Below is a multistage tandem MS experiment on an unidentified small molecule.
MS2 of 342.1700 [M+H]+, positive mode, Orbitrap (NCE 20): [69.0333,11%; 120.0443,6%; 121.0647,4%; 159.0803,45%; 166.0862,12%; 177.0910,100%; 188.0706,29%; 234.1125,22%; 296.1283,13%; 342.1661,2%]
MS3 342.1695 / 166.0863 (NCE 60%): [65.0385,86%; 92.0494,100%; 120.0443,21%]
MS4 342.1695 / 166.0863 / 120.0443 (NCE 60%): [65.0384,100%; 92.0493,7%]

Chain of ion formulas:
C20H24NO4+, minus C11H12O2 gives C9H12NO2+, minus C2H6O gives C7H6NO+
1. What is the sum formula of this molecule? C20H23NO4
2. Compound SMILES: CCOC(=O)c1ccccc1NC(=O)CCCOc1ccccc1C
3. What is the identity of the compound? ethyl 2-{[4-(2-methylphenoxy)butanoyl]amino}benzoate
